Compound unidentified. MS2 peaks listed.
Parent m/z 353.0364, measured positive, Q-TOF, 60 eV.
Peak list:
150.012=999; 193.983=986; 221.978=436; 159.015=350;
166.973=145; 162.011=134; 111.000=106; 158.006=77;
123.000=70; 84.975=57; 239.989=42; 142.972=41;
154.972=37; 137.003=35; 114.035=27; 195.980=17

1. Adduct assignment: [M+H]+
2. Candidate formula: C15H13ClN2O4S
3. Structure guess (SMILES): O=C(O)C1CN(C(=O)c2csc(-c3ccc(Cl)cc3)n2)CCO1
